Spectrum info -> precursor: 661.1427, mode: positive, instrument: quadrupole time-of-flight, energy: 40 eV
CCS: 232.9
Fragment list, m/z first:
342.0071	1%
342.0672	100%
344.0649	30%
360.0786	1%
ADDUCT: [2M+Na]+
FORMULA: C17H15ClFNO2
